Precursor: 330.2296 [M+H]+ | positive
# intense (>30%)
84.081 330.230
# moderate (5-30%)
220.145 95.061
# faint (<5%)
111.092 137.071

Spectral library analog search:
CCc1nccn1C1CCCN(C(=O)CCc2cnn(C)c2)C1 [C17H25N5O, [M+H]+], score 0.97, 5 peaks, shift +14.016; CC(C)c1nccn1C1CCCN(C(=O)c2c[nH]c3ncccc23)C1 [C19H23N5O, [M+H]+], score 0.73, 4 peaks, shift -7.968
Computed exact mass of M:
329.2216
Candidate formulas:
C15H28FN5O2 (-1.2 ppm), C10H29ClFN9 (+1.4 ppm), C18H27N5O (+2.3 ppm), C18H35NS2 (+3.7 ppm); 10 CHNOPSFCl formulas within 10 ppm
Elemental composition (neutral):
C18H27N5O
SMILES:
O=C(CCc1cnn(C)c1)N1CCCC(n2ccnc2C(C)C)C1
Which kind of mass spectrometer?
Bruker timsTOF Pro 2
Which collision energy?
20/40/60 eV combined
CCS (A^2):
174.8
